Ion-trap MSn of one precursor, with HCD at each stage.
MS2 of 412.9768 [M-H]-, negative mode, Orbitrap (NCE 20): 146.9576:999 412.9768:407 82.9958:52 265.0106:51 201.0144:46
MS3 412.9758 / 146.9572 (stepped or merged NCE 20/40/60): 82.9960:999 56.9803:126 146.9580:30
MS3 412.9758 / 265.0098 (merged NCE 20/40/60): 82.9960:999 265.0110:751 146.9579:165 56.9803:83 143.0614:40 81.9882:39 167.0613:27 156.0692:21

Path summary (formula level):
C15H13N2O4S4-, minus C11H10N2O2S2 gives C4H3O2S2-
C15H13N2O4S4-, minus C4H4O2S2 gives C11H9N2O2S2-
Top-ranked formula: C15H14N2O4S4
Name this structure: N-{2-methyl-6-[(2-thienylsulfonyl)amino]phenyl}-2-thiophenesulfonamide
Structure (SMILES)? Cc1cccc(NS(=O)(=O)c2cccs2)c1NS(=O)(=O)c1cccs1
